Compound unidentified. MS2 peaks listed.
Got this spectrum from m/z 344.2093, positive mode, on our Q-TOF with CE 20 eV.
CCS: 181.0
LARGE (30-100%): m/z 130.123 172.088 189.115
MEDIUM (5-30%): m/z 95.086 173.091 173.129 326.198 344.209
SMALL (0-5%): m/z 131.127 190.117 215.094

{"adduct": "[M+H]+", "formula": "C18H25N5O2", "smiles": "CC(NC(=O)NC1CCCCC1CO)c1cccc(-n2cncn2)c1"}
